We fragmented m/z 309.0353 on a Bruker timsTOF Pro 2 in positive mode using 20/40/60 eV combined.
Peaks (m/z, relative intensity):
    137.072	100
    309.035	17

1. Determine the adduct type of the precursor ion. [M+H]+
2. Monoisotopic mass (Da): 308.0273
3. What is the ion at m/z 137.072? C7H9N2O+
4. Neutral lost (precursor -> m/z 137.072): C5H5BrN2
5. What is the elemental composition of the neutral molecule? C12H13BrN4O
6. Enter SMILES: Brc1ccnc(NCc2cc3n(n2)CCCO3)c1
